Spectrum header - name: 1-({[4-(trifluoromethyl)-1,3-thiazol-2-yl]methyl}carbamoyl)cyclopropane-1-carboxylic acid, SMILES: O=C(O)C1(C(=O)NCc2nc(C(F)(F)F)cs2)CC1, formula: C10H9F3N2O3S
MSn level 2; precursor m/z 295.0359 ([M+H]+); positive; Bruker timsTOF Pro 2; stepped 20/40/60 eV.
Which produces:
<productMz>295.036 277.026 208.999 183.020 165.994 122.022 113.024 95.013</productMz>
<abundance>13 43 9 11 100 10 17 10</abundance>
<ion>"C10H10F3N2O3S+" "C10H8F3N2O2S+" "C6H4F3N2OS+" "" "" "" "C5H5O3+" "C5H3O2+"</ion>
Collision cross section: 157.0
